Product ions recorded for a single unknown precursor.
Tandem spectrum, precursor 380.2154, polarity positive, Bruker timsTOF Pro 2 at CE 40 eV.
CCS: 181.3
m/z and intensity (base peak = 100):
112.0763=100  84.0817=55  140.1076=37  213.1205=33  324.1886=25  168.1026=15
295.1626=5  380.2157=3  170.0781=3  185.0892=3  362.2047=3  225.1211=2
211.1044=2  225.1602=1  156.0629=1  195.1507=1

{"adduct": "[M+H]+", "neutral_mass": "379.2071", "precursor_ion": "C20H28F2N3O2+", "fragments": "324.1886 C17H24F2N3O+; 295.1626 C16H21F2N2O+; 213.1205 C11H15F2N2+; 170.0781 C9H10F2N+; 168.1026 C9H14NO2+; 140.1076 C8H14NO+; 112.0763 C6H10NO+; 84.0817 C5H10N+", "diagnostic_ions": "84.0817 = tetrahydropyridinium (piperidine type)", "formula": "C20H27F2N3O2", "rdbe": "8", "groups": "amide; aniline nitrogen; benzene ring; piperidine; aryl fluoride", "smiles": "CCC(=O)N1CCCC(C(=O)N2CCCN(c3ccc(F)c(F)c3)CC2)C1"}
